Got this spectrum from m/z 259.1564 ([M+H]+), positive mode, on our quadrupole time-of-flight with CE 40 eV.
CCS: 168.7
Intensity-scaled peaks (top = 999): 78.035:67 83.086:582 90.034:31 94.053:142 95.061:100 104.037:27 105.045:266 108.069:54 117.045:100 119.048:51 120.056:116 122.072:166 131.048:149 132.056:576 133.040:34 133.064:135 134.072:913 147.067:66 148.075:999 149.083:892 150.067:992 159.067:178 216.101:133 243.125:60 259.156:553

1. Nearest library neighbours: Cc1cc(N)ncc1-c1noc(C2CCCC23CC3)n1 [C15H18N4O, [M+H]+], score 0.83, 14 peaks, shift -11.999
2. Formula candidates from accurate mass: C6H20ClFN8 (+3.0 ppm), C14H18N4O (+4.1 ppm), C8H20F2N4O3 (-4.7 ppm), C14H26S2 (+5.9 ppm); 10 CHNOPSFCl formulas within 10 ppm
3. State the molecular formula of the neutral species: C14H18N4O
4. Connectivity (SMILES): Cc1cc(N)ncc1-c1noc(C2(C)CCCC2)n1
